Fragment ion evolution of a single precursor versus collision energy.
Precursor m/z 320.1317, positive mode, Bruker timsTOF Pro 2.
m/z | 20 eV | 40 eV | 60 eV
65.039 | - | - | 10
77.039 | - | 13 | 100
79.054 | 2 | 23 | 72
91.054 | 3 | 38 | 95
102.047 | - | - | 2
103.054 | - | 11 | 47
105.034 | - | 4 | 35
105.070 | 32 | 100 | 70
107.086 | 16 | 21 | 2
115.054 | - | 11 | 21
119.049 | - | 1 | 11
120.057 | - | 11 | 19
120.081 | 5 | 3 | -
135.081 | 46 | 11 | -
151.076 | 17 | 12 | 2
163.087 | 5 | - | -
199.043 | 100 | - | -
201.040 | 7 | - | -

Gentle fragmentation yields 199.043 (C9H11O3S+) as the main ion, while stronger fragmentation makes 77.039 (C6H5+) the main ion.
Adduct:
[M+H]+
Fragment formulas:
199.043 C9H11O3S+; 135.081 C9H11O+; 120.057 C8H8O+; 119.049 C8H7O+; 115.054 C9H7+; 107.086 C8H11+; 105.070 C8H9+; 103.054 C8H7+
What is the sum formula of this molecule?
C17H21NO3S
Give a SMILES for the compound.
c1(S(=O)(=O)NCCc2ccccc2)ccc(OC)c(C)c1C
